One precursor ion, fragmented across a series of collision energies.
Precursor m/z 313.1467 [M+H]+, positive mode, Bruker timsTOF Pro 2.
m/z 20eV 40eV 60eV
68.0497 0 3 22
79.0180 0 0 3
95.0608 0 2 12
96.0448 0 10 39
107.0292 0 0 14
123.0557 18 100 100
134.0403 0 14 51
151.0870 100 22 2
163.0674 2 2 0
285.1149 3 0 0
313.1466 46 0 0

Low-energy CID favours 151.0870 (C8H11N2O+), whereas high-energy CID favours 123.0557 (C6H7N2O+).
1. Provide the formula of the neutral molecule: C17H17FN4O
2. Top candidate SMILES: CCOc1ncnc2c1CN(Cc1cc(C#N)ccc1F)CC2
